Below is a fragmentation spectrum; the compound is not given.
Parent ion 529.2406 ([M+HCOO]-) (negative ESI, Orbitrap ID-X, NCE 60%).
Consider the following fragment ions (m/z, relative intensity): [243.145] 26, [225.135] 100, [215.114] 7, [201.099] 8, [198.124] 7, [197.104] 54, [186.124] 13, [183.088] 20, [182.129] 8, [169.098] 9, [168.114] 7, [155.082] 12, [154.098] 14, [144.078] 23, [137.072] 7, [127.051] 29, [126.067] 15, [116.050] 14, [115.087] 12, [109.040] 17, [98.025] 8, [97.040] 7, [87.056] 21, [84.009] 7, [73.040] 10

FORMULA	C24H32N6O5
GROUPS	lactam; benzene ring; indole
SMILES	CC1NC(=O)CNC(=O)C(C(C)C)NC(=O)C(C)NC(=O)C(Cc2c[nH]c3ccccc23)NC1=O
NAME	9-(1H-indol-3-ylmethyl)-6,12-dimethyl-3-propan-2-yl-1,4,7,10,13-pentazacyclopentadecane-2,5,8,11,14-pentone
